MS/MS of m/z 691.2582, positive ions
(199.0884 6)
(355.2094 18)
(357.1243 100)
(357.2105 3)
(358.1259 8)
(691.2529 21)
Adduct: [2M+Na]+
Formula: C17H22N2O3S
Fragments: 357.1243 C17H22N2NaO3S+
Smiles: C=CCNS(=O)(=O)c1ccc(C(=O)N2CCC3(CCC3)C2)cc1
Instrument: Bruker timsTOF Pro 2
Collision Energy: 20 eV
Ccs: 273.9
